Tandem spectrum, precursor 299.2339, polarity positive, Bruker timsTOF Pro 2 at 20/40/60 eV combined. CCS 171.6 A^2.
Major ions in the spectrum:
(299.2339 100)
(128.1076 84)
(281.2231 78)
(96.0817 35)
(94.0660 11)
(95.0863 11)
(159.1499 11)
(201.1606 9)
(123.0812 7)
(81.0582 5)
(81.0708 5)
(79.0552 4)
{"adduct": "[M+H]+", "formula": "C16H30N2O3", "groups": "amide; alcohol; methoxy; tertiary amine; pyrrolidine", "smiles": "COC1CC(CN(C)C(=O)CC2(O)CCCCC2)N(C)C1"}
